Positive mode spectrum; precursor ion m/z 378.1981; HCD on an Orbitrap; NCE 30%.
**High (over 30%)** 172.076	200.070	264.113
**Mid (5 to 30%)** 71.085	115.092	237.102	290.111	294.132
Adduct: [M+H-2H2O]+
Formula: C21H28BN3O5
Fragments: 264.113 C16H14N3O+, 237.102 C15H13N2O+, 115.092 C5H12BO2+, 71.085 C5H11+
Rdbe: 10
Smiles: CC(C)CC(NC(=O)C(NC(=O)c1cccc(-c2ccccc2)n1)C(C)O)B(O)O
Name: Delanzomib
